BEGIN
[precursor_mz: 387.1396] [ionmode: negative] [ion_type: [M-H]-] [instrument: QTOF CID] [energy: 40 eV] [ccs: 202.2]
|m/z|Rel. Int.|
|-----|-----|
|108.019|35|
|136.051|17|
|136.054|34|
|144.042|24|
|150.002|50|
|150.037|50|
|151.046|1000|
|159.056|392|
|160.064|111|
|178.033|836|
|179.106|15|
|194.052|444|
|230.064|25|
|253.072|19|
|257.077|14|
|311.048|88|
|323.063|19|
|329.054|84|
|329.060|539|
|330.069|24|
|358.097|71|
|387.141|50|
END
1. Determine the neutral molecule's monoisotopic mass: 388.1457
2. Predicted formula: C20H24N2O4S
3. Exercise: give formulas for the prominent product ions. 329.060 C16H13N2O4S-; 178.033 C9H8NOS-; 151.046 C8H9NS-
4. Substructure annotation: amide; benzene ring; thiophene
5. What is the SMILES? CCOc1ccc(C(=O)Nc2sc3c(c2C(N)=O)CCCC3)cc1OCC
